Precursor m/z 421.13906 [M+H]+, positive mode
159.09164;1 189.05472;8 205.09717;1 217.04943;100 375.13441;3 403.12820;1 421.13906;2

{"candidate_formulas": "C23H20N2O6 (-0.8 ppm), C14H22F2N8OS2 (-2.0 ppm), C13H30Cl2N6OS2 (+4.3 ppm); 108 CHNOPSFCl formulas within 5 ppm", "formula": "C23H20N2O6", "fragments": "217.04943 C12H9O4+, 189.05472 C11H9O3+", "class": "Organic acids and derivatives / Carboxylic acids and derivatives", "smiles": "c1cc2c(C)c(CC(=O)NC(Cc3c[nH]c4ccccc34)C(=O)O)c(=O)oc2cc1O", "name": "EiM07-20340", "instrument": "Orbitrap ID-X", "collision_energy": "NCE 15"}
